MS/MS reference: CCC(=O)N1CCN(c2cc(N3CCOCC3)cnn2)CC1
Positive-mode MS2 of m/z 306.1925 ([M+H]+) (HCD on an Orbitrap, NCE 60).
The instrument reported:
|mass|Int. (%)|Ion|
|---:|---:|---:|
|44.0495|4|C2H6N+|
|57.0334|8|C3H5O+|
|70.0650|18|C4H8N+|
|100.0756|7|C5H10NO+|
|126.0911|3|C7H12NO+|
|163.0978|6|C8H11N4+|
|181.1084|26|C8H13N4O+|
|207.1241|100|C10H15N4O+|
|219.1243|3|C11H15N4O+|
|233.1397|18|C12H17N4O+|
|250.1662|66|C12H20N5O+|
|288.1824|4|C15H22N5O+|
